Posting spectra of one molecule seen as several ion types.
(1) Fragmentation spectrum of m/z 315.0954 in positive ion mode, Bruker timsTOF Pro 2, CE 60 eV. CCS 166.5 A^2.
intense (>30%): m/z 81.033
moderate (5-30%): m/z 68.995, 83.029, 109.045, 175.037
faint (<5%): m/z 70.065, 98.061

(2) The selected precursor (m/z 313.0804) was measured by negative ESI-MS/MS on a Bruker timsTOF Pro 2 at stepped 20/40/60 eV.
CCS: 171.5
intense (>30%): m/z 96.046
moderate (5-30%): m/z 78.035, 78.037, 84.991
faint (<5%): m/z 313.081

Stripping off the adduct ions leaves 314.0881 from 315.0954 as [M+H]+; 314.0877 from 313.0804 as [M-H]-.
Q: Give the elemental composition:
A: C14H13F3N2O3
Q: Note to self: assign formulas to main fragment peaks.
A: from the [M+H]+ precursor, 175.037 C8H6F3O+; 81.033 C5H5O+; 68.995 CF3+
Q: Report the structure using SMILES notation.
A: O=C(NCc1ccc(OC(F)(F)F)cc1)NCc1ccco1
